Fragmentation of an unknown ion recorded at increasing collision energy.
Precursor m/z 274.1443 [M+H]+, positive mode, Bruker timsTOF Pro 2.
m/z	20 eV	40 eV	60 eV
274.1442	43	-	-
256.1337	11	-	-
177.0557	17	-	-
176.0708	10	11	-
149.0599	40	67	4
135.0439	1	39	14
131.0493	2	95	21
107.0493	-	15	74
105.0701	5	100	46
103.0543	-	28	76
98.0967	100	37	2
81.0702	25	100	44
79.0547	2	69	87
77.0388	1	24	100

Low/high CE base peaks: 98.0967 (C6H12N+) / 77.0388 (C6H5+).
- For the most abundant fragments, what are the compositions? 256.1337 C16H18NO2+, 177.0557 C10H9O3+, 176.0708 C10H10NO2+, 149.0599 C9H9O2+, 135.0439 C8H7O2+, 131.0493 C9H7O+, 107.0493 C7H7O+, 105.0701 C8H9+
- Formula: C16H19NO3
- What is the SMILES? O=C(CCc1ccc(C(=O)O)cc1)NCC1CC=CC1
